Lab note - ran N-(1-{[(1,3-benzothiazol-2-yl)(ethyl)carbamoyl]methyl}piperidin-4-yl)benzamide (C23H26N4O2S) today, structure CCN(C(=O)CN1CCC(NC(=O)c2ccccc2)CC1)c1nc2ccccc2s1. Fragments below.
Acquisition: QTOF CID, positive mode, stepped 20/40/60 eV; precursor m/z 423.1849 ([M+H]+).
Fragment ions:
HIGH: [105.034, 174.092, 217.134, 423.186]
MID: [77.039, 179.064, 191.064, 219.059]
LOW: [96.082, 163.034, 188.107, 245.128]
Ion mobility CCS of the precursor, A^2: 207.4
